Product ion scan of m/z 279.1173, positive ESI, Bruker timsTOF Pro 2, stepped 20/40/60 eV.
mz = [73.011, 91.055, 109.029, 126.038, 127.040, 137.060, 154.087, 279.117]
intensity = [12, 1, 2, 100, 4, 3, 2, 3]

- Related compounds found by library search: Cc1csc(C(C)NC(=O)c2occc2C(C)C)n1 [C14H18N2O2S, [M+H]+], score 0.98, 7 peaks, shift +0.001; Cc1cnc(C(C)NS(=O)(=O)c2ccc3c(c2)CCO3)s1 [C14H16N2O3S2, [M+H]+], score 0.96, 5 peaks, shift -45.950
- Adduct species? [M+H]+
- Candidate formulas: C14H18N2O2S (+4.0 ppm), C16H16F2O2 (-6.5 ppm), C16H19ClO2 (+9.6 ppm); 29 CHNOPSFCl formulas within 10 ppm
- Give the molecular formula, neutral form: C14H18N2O2S
- Key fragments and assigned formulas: 137.060 C8H9O2+; 126.038 C6H8NS+
- Can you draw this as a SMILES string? c1nc(C(C)NC(=O)c2occc2C(C)C)sc1C
- What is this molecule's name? N-[1-(5-methyl-1,3-thiazol-2-yl)ethyl]-3-(propan-2-yl)furan-2-carboxamide
